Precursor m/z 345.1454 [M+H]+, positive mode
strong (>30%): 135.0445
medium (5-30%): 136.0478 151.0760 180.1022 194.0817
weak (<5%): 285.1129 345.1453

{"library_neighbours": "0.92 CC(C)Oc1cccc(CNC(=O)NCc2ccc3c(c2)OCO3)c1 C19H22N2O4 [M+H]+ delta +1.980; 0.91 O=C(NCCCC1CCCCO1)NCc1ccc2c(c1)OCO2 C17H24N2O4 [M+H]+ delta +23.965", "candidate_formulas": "C11H17F5N6O (-0.8 ppm), C18H20N2O5 (+2.6 ppm), C15H22ClFN4O2 (-9.9 ppm); 69 CHNOPSFCl formulas within 10 ppm", "formula": "C18H20N2O5", "precursor_ion": "C18H21N2O5+", "smiles": "c1c(OC)cc(CNC(=O)NCc2ccc3c(c2)OCO3)cc1OC", "instrument": "Bruker timsTOF Pro 2", "collision_energy": "20 eV", "ccs": "179.7"}
